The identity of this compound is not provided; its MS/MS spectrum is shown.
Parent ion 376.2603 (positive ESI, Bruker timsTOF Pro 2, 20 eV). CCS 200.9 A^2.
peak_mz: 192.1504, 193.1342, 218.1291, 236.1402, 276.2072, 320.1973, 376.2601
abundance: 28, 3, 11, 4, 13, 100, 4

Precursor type [M+H]+; M(neutral) = 376.2603 - 1.0073 = 375.2530 Da.
Of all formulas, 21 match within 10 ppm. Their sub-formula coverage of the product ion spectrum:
C19H38NO4P -2.2 ppm, 100%
C21H33N3O3 +2.2 ppm, 100%
C20H38ClNO3 -2.7 ppm, 100%
C19H30FN7 -4.4 ppm, 97%
C17H29N9O +9.4 ppm, 100%
Same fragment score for C21H33N3O3 and C17H29N9O; reported formula C21H33N3O3 (error +2.2 ppm, RDBE 7).
Key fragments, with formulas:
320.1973 C17H26N3O3+, loss of butene (C4H8)
276.2072 C16H26N3O+, loss of a Boc group, as isobutene + CO2 (C5H8O2)
236.1402 C12H18N3O2+, loss of C9H16O
218.1291 C12H16N3O+, loss of C9H18O2
192.1504 C11H18N3+, loss of C10H16O3
Structural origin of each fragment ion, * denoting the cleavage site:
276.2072 *N1CCC(N(Cc2ccccn2)C(=O)CC(C)C)CC1
236.1402 *OC(=O)N1CCC(N(*)Cc2ccccn2)CC1
192.1504 *N1CCC(N(*)Cc2ccccn2)CC1
Final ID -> CC(C)CC(=O)N(Cc1ccccn1)C1CCN(C(=O)OC(C)(C)C)CC1 | C21H33N3O3
